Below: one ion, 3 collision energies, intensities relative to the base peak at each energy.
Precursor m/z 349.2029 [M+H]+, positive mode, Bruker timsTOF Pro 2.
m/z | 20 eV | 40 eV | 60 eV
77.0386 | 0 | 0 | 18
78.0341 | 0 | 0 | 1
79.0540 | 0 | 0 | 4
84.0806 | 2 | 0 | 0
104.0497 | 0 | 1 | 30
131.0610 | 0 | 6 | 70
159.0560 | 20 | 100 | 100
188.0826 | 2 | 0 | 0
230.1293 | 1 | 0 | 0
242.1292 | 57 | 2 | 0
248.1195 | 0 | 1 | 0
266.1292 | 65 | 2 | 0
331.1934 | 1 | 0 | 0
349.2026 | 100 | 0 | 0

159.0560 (C9H7N2O+) becomes the base peak at high energy, while 349.2026 (C21H25N4O+) holds that role at low energy.
Question: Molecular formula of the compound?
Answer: C21H24N4O
Question: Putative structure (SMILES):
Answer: Cc1ccc(NC2CCN(C(=O)c3cn4ccc(C)cc4n3)CC2)cc1
